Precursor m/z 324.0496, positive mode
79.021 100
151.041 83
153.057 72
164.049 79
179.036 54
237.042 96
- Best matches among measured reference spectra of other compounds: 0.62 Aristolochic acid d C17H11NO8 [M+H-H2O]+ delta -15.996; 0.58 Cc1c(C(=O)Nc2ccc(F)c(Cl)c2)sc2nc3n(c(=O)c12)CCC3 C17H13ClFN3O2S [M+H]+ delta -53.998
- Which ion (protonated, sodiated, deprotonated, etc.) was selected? [M+H-H2O]+
- Possible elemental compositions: C17H11NO7 (-1.9 ppm), C11H20NO5PS2 (+2.5 ppm), C10H13F6NO3S (+2.5 ppm), C8H13F2N7O2S2 (-3.3 ppm); 52 CHNOPSFCl formulas within 5 ppm
- Formula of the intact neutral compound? C17H11NO7
- Precursor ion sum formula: C17H10NO6+
- Label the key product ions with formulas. 237.042 C14H7NO3+
- Rings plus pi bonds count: 13
- Biosynthetic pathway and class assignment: Alkaloids; Tyrosine alkaloids; Aporphine alkaloids
- Give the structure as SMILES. COc1cccc2c1cc([N+](=O)[O-])c1c(C(=O)O)cc3c(c12)OCO3
- Record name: Aristolochic acid
- Has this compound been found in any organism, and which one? Aristolochia kaempferi, Aristolochia mollissima, Aristolochia manshuriensis, Aristolochia fangchi, among others
- Instrument: Orbitrap ID-X
- Energy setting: NCE 60
